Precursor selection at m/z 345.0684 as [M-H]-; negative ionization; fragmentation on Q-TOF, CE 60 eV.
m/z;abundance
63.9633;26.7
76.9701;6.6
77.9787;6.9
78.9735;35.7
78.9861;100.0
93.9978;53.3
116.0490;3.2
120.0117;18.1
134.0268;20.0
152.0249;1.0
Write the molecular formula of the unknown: C14H19ClN2O4S
Formula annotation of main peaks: 134.0268 C4H8NO2S-; 93.9978 CH4NO2S-; 78.9861 CH3O2S-; 78.9735 HNO2S-; 63.9633 O2S-
Sum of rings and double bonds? 6
Please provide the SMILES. OC(=O)c1cccc(Cl)c1CN1CCN(S(C)(=O)=O)C(C)C1
